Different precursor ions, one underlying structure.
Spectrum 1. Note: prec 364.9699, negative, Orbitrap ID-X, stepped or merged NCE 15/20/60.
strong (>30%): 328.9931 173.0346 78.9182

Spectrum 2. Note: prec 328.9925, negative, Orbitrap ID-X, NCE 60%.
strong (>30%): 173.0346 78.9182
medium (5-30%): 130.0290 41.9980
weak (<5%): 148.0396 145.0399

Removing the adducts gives 330.0005 from 364.9699 as [M+Cl]-, 329.9998 from 328.9925 as [M-H]-.
So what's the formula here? C15H11BrN2O2
Note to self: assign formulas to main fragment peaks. from the [M-H]- precursor, 173.0346 C9H5N2O2-, 145.0399 C8H5N2O-, 130.0290 C8H4NO-, 78.9182 Br-, 41.9980 CNO-
What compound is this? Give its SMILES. O=C1Cc2cc(NC(=O)c3ccc(Br)cc3)ccc2N1
Name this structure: 4-bromo-N-(2-oxoindolin-5-yl)benzamide
